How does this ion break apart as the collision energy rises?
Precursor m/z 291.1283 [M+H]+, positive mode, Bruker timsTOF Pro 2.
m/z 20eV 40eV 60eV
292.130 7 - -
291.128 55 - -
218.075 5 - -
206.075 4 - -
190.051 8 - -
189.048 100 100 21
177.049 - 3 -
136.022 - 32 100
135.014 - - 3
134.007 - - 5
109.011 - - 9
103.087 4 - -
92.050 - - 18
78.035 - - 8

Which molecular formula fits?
C14H18N4OS
Give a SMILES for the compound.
CN(C)CC(=O)NCCc1nc(-c2ccccn2)cs1
Best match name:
2-(dimethylamino)-N-{2-[4-(pyridin-2-yl)-1,3-thiazol-2-yl]ethyl}acetamide
